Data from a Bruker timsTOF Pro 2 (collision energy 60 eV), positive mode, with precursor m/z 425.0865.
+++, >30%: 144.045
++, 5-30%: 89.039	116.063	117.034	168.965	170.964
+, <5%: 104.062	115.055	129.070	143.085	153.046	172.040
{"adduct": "[M+H]+", "neutral_mass": "424.0786", "precursor_ion": "C22H22BrN2O2+", "fragments": "168.965 C7H6Br+, 144.045 C9H6NO+, 89.039 C7H5+", "formula": "C22H21BrN2O2", "rdbe": "13", "groups": "amide, benzene ring, pyridine, aryl bromide", "smiles": "O=C(NC(Cc1cccc(Br)c1)CC1CC1)c1cc2ccccc2c(=O)[nH]1"}
